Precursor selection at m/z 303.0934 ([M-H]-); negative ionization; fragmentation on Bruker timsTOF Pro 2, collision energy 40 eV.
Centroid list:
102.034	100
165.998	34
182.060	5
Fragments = 165.998 C7H4NO2S-, 102.034 C7H4N-
Formula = C14H16N4O2S
Groups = aniline nitrogen, nitrile, sulfonamide, benzene ring, pyrazole
Smiles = CC(C)CN(c1cn[nH]c1)S(=O)(=O)c1cccc(C#N)c1
